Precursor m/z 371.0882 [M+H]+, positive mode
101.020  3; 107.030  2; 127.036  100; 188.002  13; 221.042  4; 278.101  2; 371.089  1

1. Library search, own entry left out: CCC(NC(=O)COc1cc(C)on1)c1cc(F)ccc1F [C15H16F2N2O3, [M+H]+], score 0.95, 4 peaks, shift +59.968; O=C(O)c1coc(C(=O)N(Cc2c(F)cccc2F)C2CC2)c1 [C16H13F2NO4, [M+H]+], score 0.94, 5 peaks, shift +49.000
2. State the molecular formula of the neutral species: C16H16F2N2O4S
3. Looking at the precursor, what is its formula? C16H17F2N2O4S+
4. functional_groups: amide; sulfonamide; benzene ring; furan; aryl fluoride
5. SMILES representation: CNS(=O)(=O)c1cc(C(=O)N(Cc2ccc(F)cc2F)C2CC2)co1
6. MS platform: Bruker timsTOF Pro 2
7. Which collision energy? stepped 20/40/60 eV
8. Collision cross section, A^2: 183.8
